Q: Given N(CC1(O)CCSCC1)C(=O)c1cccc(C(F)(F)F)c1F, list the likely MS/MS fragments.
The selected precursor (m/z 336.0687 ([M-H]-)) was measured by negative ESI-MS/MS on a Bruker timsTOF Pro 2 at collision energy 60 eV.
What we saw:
92.996 15
123.005 2 C7HF2-
143.011 100 C7H2F3-
163.018 33 C7H3F4-
CCS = 171.8
